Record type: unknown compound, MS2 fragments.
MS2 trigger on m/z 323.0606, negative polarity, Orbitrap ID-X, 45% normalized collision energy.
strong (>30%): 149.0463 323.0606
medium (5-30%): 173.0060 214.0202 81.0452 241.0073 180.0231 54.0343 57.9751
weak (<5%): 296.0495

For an [M-H]- ion, the uncharged species has mass 323.0606 + 1.0073 = 324.0679 Da.
At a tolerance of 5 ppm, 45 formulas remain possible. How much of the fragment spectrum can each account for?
C16H12N4O2S -0.7 ppm, 86%
C10H11F3N4O5 -0.9 ppm, 73%
C8H14ClFN8OS -1.6 ppm, 86%
C9H9FN10OS +4.1 ppm, 79%
C13H13FN4O3S -4.2 ppm, 84%
Tie-break: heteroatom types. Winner C16H12N4O2S (-0.7 ppm, RDBE 13); runner-up C8H14ClFN8OS needs more element kinds.
Fragment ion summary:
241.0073 C12H5N2O2S-, loss of C4H6N2
214.0202 C11H6N2OS-, loss of C5H5N2O
81.0452 C4H5N2-, loss of C12H6N2O2S
The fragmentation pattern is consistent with c1cc(C(=O)Nc2nc(-c3cc4ccccc4o3)cs2)n(C)n1, formula C16H12N4O2S.
